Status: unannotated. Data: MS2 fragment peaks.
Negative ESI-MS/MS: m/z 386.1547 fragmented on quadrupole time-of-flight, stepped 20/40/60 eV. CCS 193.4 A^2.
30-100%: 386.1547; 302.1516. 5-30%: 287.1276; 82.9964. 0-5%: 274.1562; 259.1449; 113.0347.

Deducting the [M-H]- adduct from the precursor gives 386.1547 + 1.0073 = 387.1620 Da.
95 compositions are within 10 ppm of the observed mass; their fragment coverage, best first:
C14H24F3N3O6 +0.7 ppm, 100%
C20H25N3O3S +0.8 ppm, 100%
C13H25N9OS2 -1.0 ppm, 100%
Fragment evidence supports C20H25N3O3S and C14H24F3N3O6 equally; accepted formula C20H25N3O3S at +0.8 ppm with RDBE 10.
Peak-by-peak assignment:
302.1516 C16H20N3O3-, loss of C4H4S
287.1276 C15H17N3O3-, loss of C5H7S
274.1562 C15H20N3O2-, loss of C5H4OS
82.9964 C4H3S-, loss of C16H21N3O3
Substructure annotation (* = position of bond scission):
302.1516 *C(=O)NC(C)C(=O)NC1CCN(c2ccccc2OC)CC1
274.1562 *NC(C)C(=O)NC1CCN(c2ccccc2OC)CC1
82.9964 *c1cccs1
The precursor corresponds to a C20H25N3O3S species with structure COc1ccccc1N1CCC(NC(=O)C(C)NC(=O)c2cccs2)CC1.
